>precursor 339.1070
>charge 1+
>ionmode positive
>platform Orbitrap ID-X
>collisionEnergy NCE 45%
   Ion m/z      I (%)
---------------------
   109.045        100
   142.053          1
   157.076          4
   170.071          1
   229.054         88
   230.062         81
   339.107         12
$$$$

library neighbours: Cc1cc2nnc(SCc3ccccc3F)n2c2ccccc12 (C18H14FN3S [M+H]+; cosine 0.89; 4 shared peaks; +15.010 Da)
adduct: [M+H]+
neutral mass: 338.1001
candidate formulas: C18H15FN4S (-1.2 ppm), C16H18O8 (-1.3 ppm), C13H18N6OS2 (+4.1 ppm), C15H16F2N4OS (-4.6 ppm); 42 CHNOPSFCl formulas within 5 ppm
formula: C18H15FN4S
precursor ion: C18H16FN4S+
diagnostic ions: 109.045 = fluorobenzyl
rdbe: 13
smiles: Cn1c(SCc2ccc(F)cc2)nnc1-c1c[nH]c2ccccc12
